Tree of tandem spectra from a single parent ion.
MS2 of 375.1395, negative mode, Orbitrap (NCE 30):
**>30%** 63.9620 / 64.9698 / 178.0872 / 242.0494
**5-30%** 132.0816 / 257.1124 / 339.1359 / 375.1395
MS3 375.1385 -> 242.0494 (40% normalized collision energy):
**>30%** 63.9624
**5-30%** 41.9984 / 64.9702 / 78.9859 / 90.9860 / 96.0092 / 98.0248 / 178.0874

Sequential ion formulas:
C19H23N2O4S- -(C9H11N)-> C10H12NO4S-
{"adduct": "[M-H]-", "formula": "C19H24N2O4S", "smiles": "O=C(NCC(=O)N1CCCc2ccccc21)C1CC12CCS(=O)(=O)CC2"}
